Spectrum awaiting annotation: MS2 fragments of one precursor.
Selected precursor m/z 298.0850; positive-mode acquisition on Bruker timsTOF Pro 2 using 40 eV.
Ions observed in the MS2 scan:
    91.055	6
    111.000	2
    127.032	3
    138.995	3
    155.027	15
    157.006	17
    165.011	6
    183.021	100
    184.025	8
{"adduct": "[M+H]+", "formula": "C14H16ClNO4", "smiles": "O=C(O)C1CCCN1Cc1cc(Cl)c2c(c1)OCCO2"}
